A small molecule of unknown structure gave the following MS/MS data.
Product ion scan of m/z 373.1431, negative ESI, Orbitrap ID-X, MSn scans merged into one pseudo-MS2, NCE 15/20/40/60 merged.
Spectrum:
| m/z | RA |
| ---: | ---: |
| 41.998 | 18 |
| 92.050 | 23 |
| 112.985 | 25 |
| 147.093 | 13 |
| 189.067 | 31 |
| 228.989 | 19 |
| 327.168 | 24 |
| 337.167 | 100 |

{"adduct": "[M+Cl]-", "formula": "C19H22N4O2", "smiles": "CCNC(=O)c1ccc(NC(=O)N2CCCC2c2cccnc2)cc1"}
